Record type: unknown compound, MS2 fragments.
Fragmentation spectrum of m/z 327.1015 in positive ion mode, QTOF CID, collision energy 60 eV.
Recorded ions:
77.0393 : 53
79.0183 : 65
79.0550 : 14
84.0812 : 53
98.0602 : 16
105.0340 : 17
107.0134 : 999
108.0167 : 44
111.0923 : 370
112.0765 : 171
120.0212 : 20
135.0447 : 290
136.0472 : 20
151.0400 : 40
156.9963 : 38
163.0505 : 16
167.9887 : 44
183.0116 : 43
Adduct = [M+H]+
Formula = C14H18N2O5S
Smiles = O=C1CCCN1CCNS(=O)(=O)c1ccc2c(c1)OCCO2
Name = N-[2-(2-oxopyrrolidin-1-yl)ethyl]-2,3-dihydro-1,4-benzodioxine-6-sulfonamide
